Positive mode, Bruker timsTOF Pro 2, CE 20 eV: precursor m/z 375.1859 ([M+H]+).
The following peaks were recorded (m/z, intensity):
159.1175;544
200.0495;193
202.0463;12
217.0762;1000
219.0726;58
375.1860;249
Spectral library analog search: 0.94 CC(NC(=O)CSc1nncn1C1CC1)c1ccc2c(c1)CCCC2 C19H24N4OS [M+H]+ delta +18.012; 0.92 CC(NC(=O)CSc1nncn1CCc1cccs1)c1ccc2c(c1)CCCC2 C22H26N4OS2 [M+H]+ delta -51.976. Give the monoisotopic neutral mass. 374.1776. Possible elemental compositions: C16H33ClFO4P (-0.7 ppm), C17H33Cl2FO3 (-1.2 ppm), C19H26N4O2S (+2.6 ppm), C18H28ClF5 (-3.6 ppm), C16H22N8O3 (-7.7 ppm); 77 CHNOPSFCl formulas within 10 ppm. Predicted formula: C19H26N4O2S. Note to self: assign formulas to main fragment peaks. 159.1175 C12H15+. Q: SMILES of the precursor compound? COCCn1cnnc1SCC(=O)NC(C)c1ccc2c(c1)CCCC2.
